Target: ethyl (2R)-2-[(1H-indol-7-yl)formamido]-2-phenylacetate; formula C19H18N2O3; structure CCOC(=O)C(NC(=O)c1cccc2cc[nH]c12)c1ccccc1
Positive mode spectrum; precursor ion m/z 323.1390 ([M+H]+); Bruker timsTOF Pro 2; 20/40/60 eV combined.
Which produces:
30-100% at m/z 144.0446, 116.0496.
5-30% at m/z 249.1036, 89.0385, 232.0761, 204.0822.
0-5% at m/z 89.0351, 206.0954.
Collision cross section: 175.6
